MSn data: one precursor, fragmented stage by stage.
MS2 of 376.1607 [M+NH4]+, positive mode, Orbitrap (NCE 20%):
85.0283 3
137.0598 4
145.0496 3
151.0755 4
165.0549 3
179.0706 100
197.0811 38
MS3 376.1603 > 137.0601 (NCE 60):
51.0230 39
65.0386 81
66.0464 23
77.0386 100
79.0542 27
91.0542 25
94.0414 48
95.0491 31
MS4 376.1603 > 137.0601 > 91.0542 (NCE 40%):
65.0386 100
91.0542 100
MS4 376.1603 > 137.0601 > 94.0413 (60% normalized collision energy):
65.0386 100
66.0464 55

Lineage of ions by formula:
C16H26NO9+ -(C8H17NO7)-> C8H9O2+ -(CH2O2)-> C7H7+
C16H26NO9+ -(C8H17NO7)-> C8H9O2+ -(C2H3O)-> C6H6O+
formula: C16H22O9
class: Organooxygen compounds / Carbohydrates and carbohydrate conjugates
smiles: COc1c(CCC(=O)O)cccc1OC1OC(CO)C(O)C(O)C1O
